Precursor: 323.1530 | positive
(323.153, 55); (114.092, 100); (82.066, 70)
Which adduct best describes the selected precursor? [M+H]+. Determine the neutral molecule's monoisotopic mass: 322.1448. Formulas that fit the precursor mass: C14H26O6S (+2.2 ppm), C17H23ClN2O2 (+2.8 ppm), C7H21ClF2N8O2 (+4.1 ppm); 40 CHNOPSFCl formulas within 10 ppm. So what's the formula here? C17H23ClN2O2. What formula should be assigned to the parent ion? C17H24ClN2O2+. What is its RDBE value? 7. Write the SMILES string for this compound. COC1CC(C(=O)NCC2(c3ccccc3Cl)CC2)N(C)C1. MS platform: Bruker timsTOF Pro 2. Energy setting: stepped 20/40/60 eV. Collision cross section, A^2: 173.7.
